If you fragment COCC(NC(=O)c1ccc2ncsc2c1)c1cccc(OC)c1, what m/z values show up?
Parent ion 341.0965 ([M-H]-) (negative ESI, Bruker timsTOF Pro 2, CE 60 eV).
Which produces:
106.997 (18), 118.030 (29), 134.008 (100), 148.024 (3), 159.035 (3), 160.037 (3), 176.017 (3), 279.024 (2)
Ion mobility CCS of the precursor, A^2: 186.6
